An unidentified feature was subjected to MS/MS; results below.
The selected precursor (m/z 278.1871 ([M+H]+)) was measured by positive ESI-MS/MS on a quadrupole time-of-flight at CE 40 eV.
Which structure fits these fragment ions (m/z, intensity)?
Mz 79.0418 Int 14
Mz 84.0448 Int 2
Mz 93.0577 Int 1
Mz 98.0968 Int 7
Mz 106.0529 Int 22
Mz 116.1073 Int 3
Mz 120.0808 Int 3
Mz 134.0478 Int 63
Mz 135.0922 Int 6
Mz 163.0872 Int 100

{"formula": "C15H23N3O2", "smiles": "CCC(NC(=O)N1CC(C)OC(C)C1)c1ccncc1"}
